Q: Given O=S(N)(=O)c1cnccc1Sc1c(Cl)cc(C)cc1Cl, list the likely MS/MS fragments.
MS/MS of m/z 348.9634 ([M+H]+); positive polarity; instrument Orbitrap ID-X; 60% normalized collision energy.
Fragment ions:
high [over 30%] at m/z 234.0137 [C12H9ClNS+].
mid [5 to 30%] at m/z 94.0522,98.0055 [C4H4NS+],199.0448 [C12H9NS+],233.0060 [C12H8ClNS+].
low [up to 5%] at m/z 67.0413,93.0443,126.0242,198.0371 [C12H8NS+],348.9634 [C12H11Cl2N2O2S2+].
